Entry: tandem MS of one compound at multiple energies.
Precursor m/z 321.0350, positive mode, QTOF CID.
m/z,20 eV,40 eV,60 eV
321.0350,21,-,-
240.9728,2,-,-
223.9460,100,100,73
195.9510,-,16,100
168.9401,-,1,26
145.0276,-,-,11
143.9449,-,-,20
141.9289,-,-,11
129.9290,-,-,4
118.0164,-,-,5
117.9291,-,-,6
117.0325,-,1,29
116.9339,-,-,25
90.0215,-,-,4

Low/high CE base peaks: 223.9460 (C7H3BrN3O+) / 195.9510 (C6H3BrN3+).
{"adduct": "[M+H]+", "fragments": "223.9460 C7H3BrN3O+, 195.9510 C6H3BrN3+, 145.0276 C7H3N3O+", "formula": "C13H13BrN4O", "smiles": "O=C(NC1CC=CCC1)c1cnn2cc(Br)cnc12"}
